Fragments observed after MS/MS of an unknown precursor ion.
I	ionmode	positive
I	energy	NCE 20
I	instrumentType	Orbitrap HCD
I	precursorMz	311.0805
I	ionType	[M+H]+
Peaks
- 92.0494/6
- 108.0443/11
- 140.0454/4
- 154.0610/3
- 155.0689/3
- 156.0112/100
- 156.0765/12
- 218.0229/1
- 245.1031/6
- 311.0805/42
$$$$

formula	C12H14N4O4S
name	Sulfadoxine
smiles	COc1ncnc(NS(=O)(=O)c2ccc(N)cc2)c1OC
